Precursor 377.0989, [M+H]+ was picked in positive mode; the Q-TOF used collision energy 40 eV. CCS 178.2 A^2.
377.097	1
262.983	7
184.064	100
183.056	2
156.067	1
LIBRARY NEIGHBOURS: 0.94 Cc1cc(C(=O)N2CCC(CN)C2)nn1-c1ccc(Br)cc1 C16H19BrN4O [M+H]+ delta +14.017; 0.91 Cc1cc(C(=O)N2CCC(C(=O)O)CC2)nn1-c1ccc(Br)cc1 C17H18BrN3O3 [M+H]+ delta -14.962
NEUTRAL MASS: 376.0899
FORMULA: C17H21BrN4O
PRECURSOR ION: C17H22BrN4O+
FRAGMENTS: 262.983 C11H8BrN2O+, 184.064 C11H8N2O+
SMILES: O=C(c1cc(C)n(-c2ccc(Br)cc2)n1)N1CCC(CNC)C1
